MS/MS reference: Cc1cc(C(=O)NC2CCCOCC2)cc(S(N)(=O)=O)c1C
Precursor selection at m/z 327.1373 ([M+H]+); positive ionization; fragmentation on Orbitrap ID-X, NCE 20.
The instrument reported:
81.0698:28 99.0804:19 148.0757:2 212.0378:100 229.0646:33 309.1269:3 327.1376:88
